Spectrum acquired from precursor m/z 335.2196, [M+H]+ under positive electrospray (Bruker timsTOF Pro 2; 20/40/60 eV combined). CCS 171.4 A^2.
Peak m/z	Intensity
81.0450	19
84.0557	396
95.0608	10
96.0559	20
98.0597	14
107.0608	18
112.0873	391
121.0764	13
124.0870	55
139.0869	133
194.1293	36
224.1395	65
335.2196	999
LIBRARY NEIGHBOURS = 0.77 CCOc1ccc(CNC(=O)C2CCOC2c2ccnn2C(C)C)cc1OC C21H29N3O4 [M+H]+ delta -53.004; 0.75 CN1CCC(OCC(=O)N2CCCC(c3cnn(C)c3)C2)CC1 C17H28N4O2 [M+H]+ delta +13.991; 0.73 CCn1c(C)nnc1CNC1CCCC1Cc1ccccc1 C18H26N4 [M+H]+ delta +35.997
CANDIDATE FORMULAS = C16H26N6O2 (+1.8 ppm), C16H34N2OS2 (+3.2 ppm), C15H31ClN4O2 (-3.7 ppm), C20H30O4 (-6.2 ppm); 23 CHNOPSFCl formulas within 10 ppm
FORMULA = C16H26N6O2
FRAGMENTS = 224.1395 C11H18N3O2+, 139.0869 C7H11N2O+, 124.0870 C6H10N3+, 112.0873 C5H10N3+, 84.0557 C3H6N3+
SMILES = CCn1nnc(C)c1CNC1CCOC1c1cnn(CCOC)c1
